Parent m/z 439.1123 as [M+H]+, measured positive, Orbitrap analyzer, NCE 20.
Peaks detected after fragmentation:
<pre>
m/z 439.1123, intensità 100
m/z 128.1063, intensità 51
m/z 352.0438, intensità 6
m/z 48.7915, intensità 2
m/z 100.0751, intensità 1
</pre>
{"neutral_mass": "438.1055", "formula": "C22H23BrN4O", "fragments": "352.0438 C18H15BrN3+, 128.1063 C7H14NO+", "neutral_losses": "C4H9NO (morpholine) to 352.0438", "groups": "tertiary amine, benzene ring, morpholine, imidazole, aryl bromide", "smiles": "c1ccc2nc3n(CCCN4CCOCC4)c(-c4ccc(Br)cc4)cn3c2c1", "name": "2-(4-bromophenyl)-1-[3-(4-morpholinyl)propyl]-1H-imidazo[1,2-a]benzimidazole"}
